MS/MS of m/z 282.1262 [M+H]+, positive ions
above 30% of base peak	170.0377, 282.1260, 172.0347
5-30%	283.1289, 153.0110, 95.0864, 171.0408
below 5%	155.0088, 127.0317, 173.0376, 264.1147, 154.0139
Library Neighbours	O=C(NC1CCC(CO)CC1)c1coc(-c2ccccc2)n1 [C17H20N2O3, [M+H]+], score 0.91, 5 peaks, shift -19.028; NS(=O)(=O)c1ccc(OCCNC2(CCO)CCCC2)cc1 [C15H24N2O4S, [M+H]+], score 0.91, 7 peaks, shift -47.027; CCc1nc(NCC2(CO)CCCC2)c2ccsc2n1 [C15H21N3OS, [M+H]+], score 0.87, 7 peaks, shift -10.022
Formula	C15H20ClNO2
Fragments	170.0377 C8H9ClNO+; 153.0110 C8H6ClO+; 95.0864 C7H11+
Smiles	Cc1cccc(C(=O)NC2CCC(CO)CC2)c1Cl
Instrument	Bruker timsTOF Pro 2
Collision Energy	20 eV
Ccs	167.7
